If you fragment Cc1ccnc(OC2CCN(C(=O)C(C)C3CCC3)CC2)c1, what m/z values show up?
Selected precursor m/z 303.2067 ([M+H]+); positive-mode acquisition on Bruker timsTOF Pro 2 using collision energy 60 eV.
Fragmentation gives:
82.066:5[C5H8N+] 83.087:11[C6H11+] 84.082:57[C5H10N+] 92.050:100[C6H6N+] 110.061:98[C6H8NO+]
